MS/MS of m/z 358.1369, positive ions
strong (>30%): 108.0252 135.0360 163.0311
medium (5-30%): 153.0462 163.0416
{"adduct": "[M+H]+", "candidate_formulas": "C11H24N3O8P (-1.3 ppm), C19H17F2N3O2 (+2.1 ppm), C11H24FN5O3S2 (-2.3 ppm), C10H21ClFN7O4 (-8.8 ppm), C17H25FNO2PS (-8.8 ppm); 77 CHNOPSFCl formulas within 10 ppm", "formula": "C19H17F2N3O2", "smiles": "O=C(c1cc(F)cc2[nH]cnc12)N1CC(c2ccccc2)C(F)(CO)C1", "instrument": "Bruker timsTOF Pro 2", "collision_energy": "60 eV", "ccs": "182.6"}
